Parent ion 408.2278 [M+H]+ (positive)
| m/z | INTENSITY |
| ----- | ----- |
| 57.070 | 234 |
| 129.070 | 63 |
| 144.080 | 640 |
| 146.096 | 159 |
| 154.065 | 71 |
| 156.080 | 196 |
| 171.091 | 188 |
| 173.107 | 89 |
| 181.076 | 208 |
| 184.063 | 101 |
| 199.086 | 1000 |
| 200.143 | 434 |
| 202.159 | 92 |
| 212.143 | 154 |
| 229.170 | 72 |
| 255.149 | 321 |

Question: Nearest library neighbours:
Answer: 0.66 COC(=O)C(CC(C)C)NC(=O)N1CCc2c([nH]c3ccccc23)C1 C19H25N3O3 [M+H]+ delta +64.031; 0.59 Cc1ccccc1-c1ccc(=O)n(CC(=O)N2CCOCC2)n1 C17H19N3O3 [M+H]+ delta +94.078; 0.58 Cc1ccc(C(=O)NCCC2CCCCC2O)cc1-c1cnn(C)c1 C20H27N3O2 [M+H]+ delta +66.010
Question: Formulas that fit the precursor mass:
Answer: C24H29N3O3 (-0.9 ppm), C13H31F2N5O7 (+3.4 ppm), C24H32ClF2N (+3.4 ppm); 33 CHNOPSFCl formulas within 5 ppm
Question: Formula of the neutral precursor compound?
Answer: C24H29N3O3
Question: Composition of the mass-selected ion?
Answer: C24H30N3O3+
Question: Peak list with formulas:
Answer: 200.143 C14H18N+, 199.086 C12H11N2O+, 144.080 C10H10N+
Question: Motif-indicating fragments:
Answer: 57.070 = butyl cation
Question: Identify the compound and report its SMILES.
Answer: COc1ccc(OC)c(NC(=O)N2CCc3cn(CC(C)C)c4cccc(c34)C2)c1
Question: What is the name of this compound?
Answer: N-(2,5-dimethoxyphenyl)-1-isobutyl-1,3,4,6-tetrahydro-5H-azepino[5,4,3-cd]indole-5-carboxamide
Question: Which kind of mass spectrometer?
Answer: Orbitrap ID-X
Question: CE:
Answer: NCE 60
